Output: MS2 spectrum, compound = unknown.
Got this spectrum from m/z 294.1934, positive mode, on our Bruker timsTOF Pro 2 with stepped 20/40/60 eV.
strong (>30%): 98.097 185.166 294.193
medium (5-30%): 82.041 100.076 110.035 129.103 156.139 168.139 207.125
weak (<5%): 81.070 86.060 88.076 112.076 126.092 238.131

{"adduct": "[M+H]+", "formula": "C14H23N5O2", "smiles": "CCC1CN(C(=O)Cc2nc[nH]n2)CC1N1CCOCC1"}
